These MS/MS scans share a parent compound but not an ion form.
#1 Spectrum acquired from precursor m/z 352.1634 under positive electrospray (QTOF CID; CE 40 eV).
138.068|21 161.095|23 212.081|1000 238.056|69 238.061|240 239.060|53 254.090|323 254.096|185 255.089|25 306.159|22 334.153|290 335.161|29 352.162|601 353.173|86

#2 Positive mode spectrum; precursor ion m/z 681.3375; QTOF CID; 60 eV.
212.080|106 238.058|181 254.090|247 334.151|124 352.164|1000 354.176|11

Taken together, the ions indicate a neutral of 329.1742 from 352.1634 as [M+Na]+; 329.1741 from 681.3375 as [2M+Na]+.
Q: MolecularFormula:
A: C18H23N3O3
Q: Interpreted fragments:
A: from the [2M+Na]+ precursor, 352.164 C18H23N3NaO3+; 254.090 C12H13N3NaO2+; 238.058 C11H9N3NaO2+; 212.080 C10H11N3NaO+
Q: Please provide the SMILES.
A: Cc1c[nH]c(=O)n1-c1cccc(NC(=O)CC2(O)CCCCC2)c1
